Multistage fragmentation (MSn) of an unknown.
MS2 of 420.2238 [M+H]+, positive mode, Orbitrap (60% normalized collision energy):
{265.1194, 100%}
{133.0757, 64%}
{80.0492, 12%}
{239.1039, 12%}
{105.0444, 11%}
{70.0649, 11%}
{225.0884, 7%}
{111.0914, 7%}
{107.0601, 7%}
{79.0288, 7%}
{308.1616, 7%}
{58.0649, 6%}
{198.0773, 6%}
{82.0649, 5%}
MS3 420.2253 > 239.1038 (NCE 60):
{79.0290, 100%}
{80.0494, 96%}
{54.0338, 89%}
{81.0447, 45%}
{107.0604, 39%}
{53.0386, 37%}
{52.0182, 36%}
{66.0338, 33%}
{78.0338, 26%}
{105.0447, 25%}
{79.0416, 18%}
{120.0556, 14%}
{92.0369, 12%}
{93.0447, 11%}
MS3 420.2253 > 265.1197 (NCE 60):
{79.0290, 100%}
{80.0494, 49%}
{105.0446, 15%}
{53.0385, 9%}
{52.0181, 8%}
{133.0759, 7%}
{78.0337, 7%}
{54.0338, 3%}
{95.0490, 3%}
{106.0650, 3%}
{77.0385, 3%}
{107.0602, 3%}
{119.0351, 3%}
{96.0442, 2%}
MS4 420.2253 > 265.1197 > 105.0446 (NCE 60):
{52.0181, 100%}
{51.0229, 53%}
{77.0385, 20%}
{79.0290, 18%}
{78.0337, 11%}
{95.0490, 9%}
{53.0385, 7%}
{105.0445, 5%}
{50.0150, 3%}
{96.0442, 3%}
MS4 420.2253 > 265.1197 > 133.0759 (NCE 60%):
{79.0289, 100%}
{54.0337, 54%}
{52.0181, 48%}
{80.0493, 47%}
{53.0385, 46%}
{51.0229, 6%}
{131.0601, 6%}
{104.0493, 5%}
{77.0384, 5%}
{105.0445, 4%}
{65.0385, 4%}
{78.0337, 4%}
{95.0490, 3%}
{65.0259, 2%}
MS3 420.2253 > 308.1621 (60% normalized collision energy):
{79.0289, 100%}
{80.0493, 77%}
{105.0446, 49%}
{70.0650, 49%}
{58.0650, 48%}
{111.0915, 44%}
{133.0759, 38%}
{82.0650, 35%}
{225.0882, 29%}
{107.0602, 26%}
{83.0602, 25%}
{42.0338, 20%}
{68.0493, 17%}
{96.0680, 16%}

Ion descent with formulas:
C21H26N9O+ -(C9H15N3O)-> C12H11N6+
C21H26N9O+ -(C7H13N3O)-> C14H13N6+ -(C8H8N4)-> C6H5N2+
C21H26N9O+ -(C5H8N2O)-> C16H18N7+
FORMULA: C21H25N9O
SMILES: CC(C)c1noc(CN2CCCN(c3ccc4nnc(-c5cccnc5)n4n3)CC2)n1
